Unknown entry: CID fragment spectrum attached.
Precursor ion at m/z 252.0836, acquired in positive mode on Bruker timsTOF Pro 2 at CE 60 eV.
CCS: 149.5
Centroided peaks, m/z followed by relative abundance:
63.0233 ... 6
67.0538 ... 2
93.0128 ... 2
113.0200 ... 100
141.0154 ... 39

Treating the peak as [M+H-CH3OH]+ leaves a neutral of 252.0836 + 31.0189 = 283.1025 Da.
Of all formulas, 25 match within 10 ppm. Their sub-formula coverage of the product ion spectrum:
C7H15F2N7OS -0.5 ppm, 100%
C14H15F2NO3 +1.9 ppm, 100%
C7H12F3N7O2 +7.4 ppm, 100%
C14H15F2NO3 or C7H12F3N7O2? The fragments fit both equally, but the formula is C14H15F2NO3 (+1.9 ppm, RDBE 7).
Assign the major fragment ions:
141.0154 C7H3F2O+, loss of C6H9NO
113.0200 C6H3F2+, loss of C7H9NO2
63.0233 C5H3+, loss of C8H9F2NO2
These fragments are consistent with methyl 3-cyclopropyl-3-[(2,4-difluorophenyl)formamido]propanoate, C14H15F2NO3 (COC(=O)CC(NC(=O)c1ccc(F)cc1F)C1CC1).
